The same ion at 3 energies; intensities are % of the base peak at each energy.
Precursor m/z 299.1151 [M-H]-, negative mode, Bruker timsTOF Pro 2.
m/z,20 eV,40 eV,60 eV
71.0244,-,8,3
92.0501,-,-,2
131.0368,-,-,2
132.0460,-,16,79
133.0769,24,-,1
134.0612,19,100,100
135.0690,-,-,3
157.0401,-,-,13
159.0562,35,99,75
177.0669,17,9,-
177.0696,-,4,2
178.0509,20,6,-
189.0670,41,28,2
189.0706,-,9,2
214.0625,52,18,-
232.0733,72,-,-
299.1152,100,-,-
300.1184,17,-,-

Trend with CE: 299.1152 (C15H15N4O3-) dominant early, 134.0612 (C8H8NO-) dominant late.
{"fragments": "189.0670 C10H9N2O2-, 177.0669 C9H9N2O2-, 159.0562 C9H7N2O-, 157.0401 C9H5N2O-, 134.0612 C8H8NO-, 133.0769 C8H9N2-, 132.0460 C8H6NO-", "formula": "C15H16N4O3", "smiles": "O=C(NCc1nc(C2CC2)no1)c1cc2c([nH]c1=O)CCC2", "name": "N-[(3-cyclopropyl-1,2,4-oxadiazol-5-yl)methyl]-2-oxo-1H,2H,5H,6H,7H-cyclopenta[b]pyridine-3-carboxamide"}
